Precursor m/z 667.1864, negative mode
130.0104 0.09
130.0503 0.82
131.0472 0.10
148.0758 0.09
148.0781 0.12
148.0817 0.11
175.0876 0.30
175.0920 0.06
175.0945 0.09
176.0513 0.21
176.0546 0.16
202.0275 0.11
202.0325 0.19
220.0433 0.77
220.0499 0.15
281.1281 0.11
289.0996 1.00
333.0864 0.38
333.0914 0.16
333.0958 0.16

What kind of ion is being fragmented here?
[2M-H]-
Calculate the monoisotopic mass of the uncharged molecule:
334.0965
Give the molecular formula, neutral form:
C16H15FN2O5
Which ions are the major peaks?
289.0996 C15H14FN2O3-, 176.0513 C10H7FNO-, 130.0503 C5H8NO3-
In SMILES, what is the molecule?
O=C(O)C1COCCN1C(=O)Cc1coc(-c2ccc(F)cc2)n1
Instrument:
Bruker timsTOF Pro 2
Collision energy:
40 eV
Collision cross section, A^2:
243.5
